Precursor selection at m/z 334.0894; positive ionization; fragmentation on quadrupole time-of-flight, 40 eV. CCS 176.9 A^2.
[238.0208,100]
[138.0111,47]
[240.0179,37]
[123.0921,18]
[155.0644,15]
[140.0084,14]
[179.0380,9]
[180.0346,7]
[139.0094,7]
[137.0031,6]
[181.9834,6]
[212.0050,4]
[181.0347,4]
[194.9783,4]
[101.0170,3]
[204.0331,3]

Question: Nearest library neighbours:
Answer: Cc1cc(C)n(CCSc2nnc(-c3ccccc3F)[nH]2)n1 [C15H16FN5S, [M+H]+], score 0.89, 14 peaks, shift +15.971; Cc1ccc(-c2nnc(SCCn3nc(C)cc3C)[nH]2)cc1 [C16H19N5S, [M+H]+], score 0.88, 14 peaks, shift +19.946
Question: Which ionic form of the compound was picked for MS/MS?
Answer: [M+H]+
Question: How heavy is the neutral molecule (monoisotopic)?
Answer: 333.0815
Question: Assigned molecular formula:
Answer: C15H16ClN5S
Question: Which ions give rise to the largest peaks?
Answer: 238.0208 C10H9ClN3S+, 212.0050 C8H7ClN3S+, 194.9783 C8H4ClN2S+, 155.0644 C7H11N2S+, 123.0921 C7H11N2+
Question: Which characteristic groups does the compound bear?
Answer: thioether, benzene ring, pyrazole, aryl chloride
Question: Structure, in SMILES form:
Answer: Cc1cc(C)n(CCSc2nnc(-c3ccc(Cl)cc3)[nH]2)n1
